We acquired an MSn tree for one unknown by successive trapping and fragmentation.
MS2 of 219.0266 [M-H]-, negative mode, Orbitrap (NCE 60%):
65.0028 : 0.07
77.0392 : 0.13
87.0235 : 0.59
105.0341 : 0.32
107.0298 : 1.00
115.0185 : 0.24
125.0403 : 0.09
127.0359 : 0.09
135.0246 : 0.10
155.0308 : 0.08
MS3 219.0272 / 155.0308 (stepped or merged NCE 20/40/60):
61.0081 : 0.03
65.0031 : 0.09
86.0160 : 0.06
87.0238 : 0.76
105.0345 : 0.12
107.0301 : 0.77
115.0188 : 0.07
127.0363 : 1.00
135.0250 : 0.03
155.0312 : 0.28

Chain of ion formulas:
C9H6F3O3-, minus CHFO2 gives C8H5F2O-
FORMULA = C9H7F3O3
SMILES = O=C(O)C(O)c1cccc(C(F)(F)F)c1
NAME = 3-(Trifluoromethyl)mandelic acid
